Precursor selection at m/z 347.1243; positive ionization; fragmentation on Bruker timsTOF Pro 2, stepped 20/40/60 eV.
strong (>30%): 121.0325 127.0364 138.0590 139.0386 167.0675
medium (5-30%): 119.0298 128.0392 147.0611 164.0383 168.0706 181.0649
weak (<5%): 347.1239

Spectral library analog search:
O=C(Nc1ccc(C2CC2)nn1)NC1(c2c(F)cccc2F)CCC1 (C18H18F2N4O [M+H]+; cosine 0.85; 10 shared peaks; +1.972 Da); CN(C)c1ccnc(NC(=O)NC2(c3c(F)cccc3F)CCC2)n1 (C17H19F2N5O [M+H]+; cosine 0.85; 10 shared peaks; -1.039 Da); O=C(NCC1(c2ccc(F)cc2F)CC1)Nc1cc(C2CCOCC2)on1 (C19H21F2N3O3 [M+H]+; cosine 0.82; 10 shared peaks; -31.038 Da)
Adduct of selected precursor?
[M+H]+
Neutral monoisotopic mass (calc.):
346.1163
So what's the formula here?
C15H20F2N2O3S
Product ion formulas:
167.0675 C10H9F2+; 164.0383 C5H10NO3S+; 138.0590 C4H12NO2S+; 127.0364 C7H5F2+; 121.0325 C4H9O2S+
functional_groups:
sulfone; urea; benzene ring; aryl fluoride
Canonical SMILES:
CS(=O)(=O)CCCNC(=O)NC1(c2ccc(F)cc2F)CCC1
